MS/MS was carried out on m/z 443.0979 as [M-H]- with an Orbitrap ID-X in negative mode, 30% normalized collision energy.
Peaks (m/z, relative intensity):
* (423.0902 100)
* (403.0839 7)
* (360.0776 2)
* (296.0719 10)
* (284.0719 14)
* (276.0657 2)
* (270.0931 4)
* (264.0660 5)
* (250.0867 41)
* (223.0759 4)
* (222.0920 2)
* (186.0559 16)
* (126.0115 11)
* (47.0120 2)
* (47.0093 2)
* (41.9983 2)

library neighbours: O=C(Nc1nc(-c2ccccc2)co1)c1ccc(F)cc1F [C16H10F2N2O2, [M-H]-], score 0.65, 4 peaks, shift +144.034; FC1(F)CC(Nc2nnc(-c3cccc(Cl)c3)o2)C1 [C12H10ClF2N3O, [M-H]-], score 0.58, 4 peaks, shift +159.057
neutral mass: 444.1052
formula: C23H19ClF2N2O3
diagnostic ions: 41.9983 = cyanate
groups: amide, benzene ring, piperidine, furan, aryl chloride
smiles: O=C(Nc1ccc(Cl)cc1)C1CN(C(=O)c2cccc(-c3ccco3)c2)CC(F)(F)C1
